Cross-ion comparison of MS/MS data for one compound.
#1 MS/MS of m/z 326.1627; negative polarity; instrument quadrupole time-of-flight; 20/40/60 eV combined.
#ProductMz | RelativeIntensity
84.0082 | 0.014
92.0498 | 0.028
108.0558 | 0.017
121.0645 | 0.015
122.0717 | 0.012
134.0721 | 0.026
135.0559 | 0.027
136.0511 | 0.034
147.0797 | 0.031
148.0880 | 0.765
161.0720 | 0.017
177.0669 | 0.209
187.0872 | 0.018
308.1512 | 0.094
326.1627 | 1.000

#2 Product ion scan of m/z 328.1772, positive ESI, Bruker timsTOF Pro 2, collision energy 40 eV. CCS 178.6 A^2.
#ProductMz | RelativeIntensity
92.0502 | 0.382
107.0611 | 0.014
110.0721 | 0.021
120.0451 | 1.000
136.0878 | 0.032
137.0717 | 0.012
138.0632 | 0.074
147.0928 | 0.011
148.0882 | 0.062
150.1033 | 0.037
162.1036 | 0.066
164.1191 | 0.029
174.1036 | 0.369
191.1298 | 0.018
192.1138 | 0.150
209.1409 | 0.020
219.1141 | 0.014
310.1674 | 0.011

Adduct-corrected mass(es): 327.1700 from 326.1627 as [M-H]-, 327.1699 from 328.1772 as [M+H]+.
{"formula": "C17H21N5O2", "fragments": "from the [M-H]- precursor, 308.1512 C17H18N5O-; 177.0669 C9H9N2O2-; 148.0880 C8H10N3-; 136.0511 C6H6N3O-", "smiles": "Cc1ccncc1C(=O)NCC1CCC(c2nc(C3CC3)n[nH]2)O1"}
